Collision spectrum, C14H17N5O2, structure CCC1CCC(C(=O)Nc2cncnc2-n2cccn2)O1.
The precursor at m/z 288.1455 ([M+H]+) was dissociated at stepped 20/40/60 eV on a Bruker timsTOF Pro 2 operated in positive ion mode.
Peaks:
69.0452 : 0.05 C3H5N2+, 79.0546 : 0.08 C6H7+, 81.0703 : 0.24 C6H9+, 94.0406 : 0.02 C4H4N3+, 95.0483 : 0.02 C6H7O+, 99.0812 : 0.08 C6H11O+, 108.0566 : 0.08 C5H6N3+, 121.0521 : 0.03, 122.0357 : 0.07 C5H4N3O+, 135.0673 : 0.20, 162.0783 : 0.32 C7H8N5+, 188.0576 : 0.03 C8H6N5O+, 220.1082 : 0.04 C11H14N3O2+, 288.1460 : 1.00 C14H18N5O2+
Collision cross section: 165.4
